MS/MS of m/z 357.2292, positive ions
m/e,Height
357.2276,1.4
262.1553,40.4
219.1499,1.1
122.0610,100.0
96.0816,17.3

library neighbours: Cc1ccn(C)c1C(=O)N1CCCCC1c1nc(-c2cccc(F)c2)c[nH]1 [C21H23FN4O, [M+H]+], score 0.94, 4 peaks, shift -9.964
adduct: [M+H]+
candidate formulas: C17H29FN4O3 (-1.3 ppm), C20H28N4O2 (+2.0 ppm), C17H32ClF3N2 (+3.7 ppm), C15H28F4N4O (+5.6 ppm), C15H34FN2O4P (-5.9 ppm); 35 CHNOPSFCl formulas within 10 ppm
formula: C20H28N4O2
fragments: 262.1553 C14H20N3O2+, 122.0610 C7H8NO+, 96.0816 C6H10N+
groups: amide
smiles: Cc1ccn(C)c1C(=O)NC1CCC(NC(=O)c2c(C)ccn2C)CC1
instrument: Bruker timsTOF Pro 2
collision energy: 20 eV
ccs: 187.8
